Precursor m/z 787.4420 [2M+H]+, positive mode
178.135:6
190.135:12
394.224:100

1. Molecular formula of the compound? C22H27N5O2
2. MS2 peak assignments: 394.224 C22H28N5O2+, 190.135 C11H16N3+, 178.135 C10H16N3+
3. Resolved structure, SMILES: CC(NC(=O)NCc1ccc(N2CCN(C)CC2)nc1)c1cc2ccccc2o1
4. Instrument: Bruker timsTOF Pro 2
5. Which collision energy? 40 eV
6. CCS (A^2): 271.1
